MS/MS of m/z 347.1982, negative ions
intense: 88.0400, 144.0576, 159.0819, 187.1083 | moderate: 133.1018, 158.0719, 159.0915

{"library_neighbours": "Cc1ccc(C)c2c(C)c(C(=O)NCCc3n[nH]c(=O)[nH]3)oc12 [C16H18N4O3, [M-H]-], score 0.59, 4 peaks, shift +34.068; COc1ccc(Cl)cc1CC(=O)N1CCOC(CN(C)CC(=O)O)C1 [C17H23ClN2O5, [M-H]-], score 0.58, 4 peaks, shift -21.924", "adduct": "[M-H]-", "neutral_mass": "348.2049", "formula": "C19H28N2O4", "rdbe": "7", "groups": "carboxylic acid, amide, tertiary amine, benzene ring, morpholine", "smiles": "Cc1cc(C)c(CC(=O)N2CCOC(CN(C)CC(=O)O)C2)c(C)c1", "instrument": "Bruker timsTOF Pro 2", "collision_energy": "60 eV", "ccs": "189.9"}
